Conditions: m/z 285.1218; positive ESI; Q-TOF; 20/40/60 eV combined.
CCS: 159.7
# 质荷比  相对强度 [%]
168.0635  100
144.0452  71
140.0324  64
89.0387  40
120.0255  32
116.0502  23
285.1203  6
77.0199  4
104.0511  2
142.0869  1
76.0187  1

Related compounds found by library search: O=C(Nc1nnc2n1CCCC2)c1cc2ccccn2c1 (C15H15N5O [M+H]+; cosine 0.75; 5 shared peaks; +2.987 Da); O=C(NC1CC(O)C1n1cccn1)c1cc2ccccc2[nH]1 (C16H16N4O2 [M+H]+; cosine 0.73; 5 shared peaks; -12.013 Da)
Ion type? [M+H]+
Elemental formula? C14H15F3N2O
Identify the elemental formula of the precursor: C14H16F3N2O+
Calculate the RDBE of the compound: 7
Predicted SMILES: CCN(CCC(F)(F)F)C(=O)c1cc2ccccc2[nH]1
